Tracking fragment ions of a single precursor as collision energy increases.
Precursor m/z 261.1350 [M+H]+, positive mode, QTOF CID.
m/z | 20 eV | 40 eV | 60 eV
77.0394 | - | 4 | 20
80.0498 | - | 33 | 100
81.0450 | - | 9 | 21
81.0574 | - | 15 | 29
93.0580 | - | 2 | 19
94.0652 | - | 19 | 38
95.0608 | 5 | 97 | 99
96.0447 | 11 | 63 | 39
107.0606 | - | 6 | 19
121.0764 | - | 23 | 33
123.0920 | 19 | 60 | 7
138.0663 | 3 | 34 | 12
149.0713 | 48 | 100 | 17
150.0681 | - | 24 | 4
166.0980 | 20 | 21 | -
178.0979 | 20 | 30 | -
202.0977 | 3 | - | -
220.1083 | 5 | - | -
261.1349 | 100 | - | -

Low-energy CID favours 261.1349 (C13H17N4O2+), whereas high-energy CID favours 80.0498 (C5H6N+).
FRAGMENTS	178.0979 C9H12N3O+, 166.0980 C8H12N3O+, 150.0681 C7H8N3O+, 149.0713 C8H9N2O+, 138.0663 C6H8N3O+, 123.0920 C7H11N2+, 121.0764 C7H9N2+, 107.0606 C6H7N2+
FORMULA	C13H16N4O2
SMILES	Cc1cc(CNC(=O)c2cc(C3CC3)n(C)n2)on1
